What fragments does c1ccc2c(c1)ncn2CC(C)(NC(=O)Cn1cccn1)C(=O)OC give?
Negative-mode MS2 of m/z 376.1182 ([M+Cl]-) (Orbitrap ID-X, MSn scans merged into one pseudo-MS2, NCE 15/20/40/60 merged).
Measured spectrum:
LARGE (> 30 %) | 117.0455 340.1409
MEDIUM (5–30 %) | 326.1241
